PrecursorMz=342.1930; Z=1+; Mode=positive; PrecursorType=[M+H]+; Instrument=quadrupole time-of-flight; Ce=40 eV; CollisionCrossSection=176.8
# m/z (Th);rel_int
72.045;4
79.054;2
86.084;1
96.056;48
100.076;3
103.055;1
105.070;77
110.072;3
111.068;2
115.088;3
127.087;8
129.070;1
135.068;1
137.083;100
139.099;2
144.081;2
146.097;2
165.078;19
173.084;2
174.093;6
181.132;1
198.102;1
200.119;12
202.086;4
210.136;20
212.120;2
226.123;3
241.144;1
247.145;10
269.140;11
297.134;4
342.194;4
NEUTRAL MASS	341.1852
PRECURSOR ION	C18H24N5O2+
FRAGMENTS	269.140 C15H17N4O+, 247.145 C14H19N2O2+, 210.136 C9H16N5O+, 165.078 C7H9N4O+, 137.083 C6H9N4+, 127.087 C6H11N2O+, 105.070 C8H9+, 96.056 C4H6N3+
FORMULA	C18H23N5O2
SMILES	Cc1ccccc1CC(=O)N1Cc2nnc(C)n2CC1C(=O)N(C)C
NAME	N,N,3-trimethyl-7-[2-(2-methylphenyl)acetyl]-5H,6H,7H,8H-[1,2,4]triazolo[4,3-a]pyrazine-6-carboxamide
